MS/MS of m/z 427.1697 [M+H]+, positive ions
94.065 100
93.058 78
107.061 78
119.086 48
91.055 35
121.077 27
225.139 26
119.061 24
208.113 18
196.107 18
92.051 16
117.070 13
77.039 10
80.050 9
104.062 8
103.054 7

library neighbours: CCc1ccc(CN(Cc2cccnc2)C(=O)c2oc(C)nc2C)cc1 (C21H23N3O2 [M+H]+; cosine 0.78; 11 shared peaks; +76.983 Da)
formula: C23H26N2O4S
precursor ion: C23H27N2O4S+
fragments: 225.139 C15H17N2+; 121.077 C7H9N2+; 119.086 C9H11+; 119.061 C7H7N2+; 107.061 C6H7N2+; 94.065 C6H8N+; 93.058 C6H7N+; 91.055 C7H7+
diagnostic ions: 91.055 = benzyl/tropylium; 77.039 = phenyl
smiles: CCc1ccc(CN(Cc2cccnc2)S(=O)(=O)c2cc(OC)ccc2OC)cc1
instrument: Bruker timsTOF Pro 2
collision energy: 60 eV
ccs: 202.7
